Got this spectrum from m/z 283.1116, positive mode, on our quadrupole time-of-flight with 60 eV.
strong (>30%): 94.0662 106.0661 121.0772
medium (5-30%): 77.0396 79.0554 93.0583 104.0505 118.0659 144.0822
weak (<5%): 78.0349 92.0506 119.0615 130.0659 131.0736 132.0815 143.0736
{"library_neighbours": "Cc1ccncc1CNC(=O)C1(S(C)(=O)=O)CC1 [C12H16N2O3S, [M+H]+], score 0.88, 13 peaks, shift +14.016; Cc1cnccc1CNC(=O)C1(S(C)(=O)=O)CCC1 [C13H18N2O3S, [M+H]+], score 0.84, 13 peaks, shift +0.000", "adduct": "[M+H]+", "candidate_formulas": "C13H18N2O3S (+1.8 ppm), C7H19N6O2PS (+5.5 ppm), C11H15FN6S (-7.0 ppm), C13H21ClF2S (+8.0 ppm), C13H15FN2O4 (+9.7 ppm); 30 CHNOPSFCl formulas within 10 ppm", "formula": "C13H18N2O3S", "smiles": "Cc1cccnc1CNC(=O)C1(S(C)(=O)=O)CCC1", "name": "1-methanesulfonyl-N-[(3-methylpyridin-2-yl)methyl]cyclobutane-1-carboxamide"}
